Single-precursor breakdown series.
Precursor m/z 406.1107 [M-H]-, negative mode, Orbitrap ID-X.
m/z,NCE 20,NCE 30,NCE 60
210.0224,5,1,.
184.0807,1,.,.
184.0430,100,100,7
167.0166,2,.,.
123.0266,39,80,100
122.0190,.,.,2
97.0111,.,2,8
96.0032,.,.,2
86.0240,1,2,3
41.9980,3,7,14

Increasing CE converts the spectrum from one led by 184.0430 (C8H10NO2S-) to one led by 123.0266 (C7H7S-).
1. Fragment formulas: 184.0430 C8H10NO2S-, 123.0266 C7H7S-, 41.9980 CNO-
2. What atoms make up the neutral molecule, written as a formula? C23H21NO4S
3. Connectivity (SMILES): O=C(O)CC(Cc1cccs1)NC(=O)OCC1c2ccccc2-c2ccccc21
